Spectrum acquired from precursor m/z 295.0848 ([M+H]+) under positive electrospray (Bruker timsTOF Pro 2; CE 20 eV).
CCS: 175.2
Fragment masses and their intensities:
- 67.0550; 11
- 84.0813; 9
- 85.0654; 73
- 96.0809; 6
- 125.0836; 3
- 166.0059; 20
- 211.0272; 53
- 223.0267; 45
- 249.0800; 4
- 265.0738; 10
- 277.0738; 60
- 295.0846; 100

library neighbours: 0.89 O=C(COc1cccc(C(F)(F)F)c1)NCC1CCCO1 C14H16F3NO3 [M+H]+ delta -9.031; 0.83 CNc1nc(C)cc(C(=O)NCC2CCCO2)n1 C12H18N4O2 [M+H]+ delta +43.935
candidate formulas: C14H15ClN2O3 (+1.4 ppm), C13H15N2O4P (+2.0 ppm), C10H13F3N4OS (+4.4 ppm), C8H16ClN6O2P (+4.9 ppm); 50 CHNOPSFCl formulas within 10 ppm
formula: C14H15ClN2O3
smiles: N#Cc1ccc(OCC(=O)NCC2CCCO2)cc1Cl
name: 2-(3-chloro-4-cyanophenoxy)-N-[(oxolan-2-yl)methyl]acetamide
